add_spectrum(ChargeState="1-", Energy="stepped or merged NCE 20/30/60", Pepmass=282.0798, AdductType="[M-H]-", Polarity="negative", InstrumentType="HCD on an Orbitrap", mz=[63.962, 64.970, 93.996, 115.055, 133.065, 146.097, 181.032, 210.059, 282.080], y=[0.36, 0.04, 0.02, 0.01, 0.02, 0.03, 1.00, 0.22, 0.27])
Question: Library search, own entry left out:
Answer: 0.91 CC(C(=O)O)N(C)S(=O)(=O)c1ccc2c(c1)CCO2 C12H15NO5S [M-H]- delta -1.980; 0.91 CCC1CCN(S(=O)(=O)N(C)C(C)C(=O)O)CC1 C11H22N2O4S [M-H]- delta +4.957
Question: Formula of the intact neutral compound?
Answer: C13H17NO4S
Question: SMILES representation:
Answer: CC(C(=O)O)N(C)S(=O)(=O)c1ccc2c(c1)CCC2
